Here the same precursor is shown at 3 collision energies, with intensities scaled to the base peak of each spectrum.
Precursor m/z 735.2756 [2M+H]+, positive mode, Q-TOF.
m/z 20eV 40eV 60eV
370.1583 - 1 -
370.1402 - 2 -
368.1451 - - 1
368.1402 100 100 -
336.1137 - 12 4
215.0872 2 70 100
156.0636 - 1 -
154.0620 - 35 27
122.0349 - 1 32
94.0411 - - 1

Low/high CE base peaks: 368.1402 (C20H19FN3O3+) / 215.0872 (C14H12FO+).
Fragments: 368.1402 C20H19FN3O3+; 215.0872 C14H12FO+; 122.0349 C5H4N3O+
Formula: C20H18FN3O3
Smiles: COC(=O)c1ccc(NC(C)c2ccc(Oc3ccccc3)c(F)c2)nn1
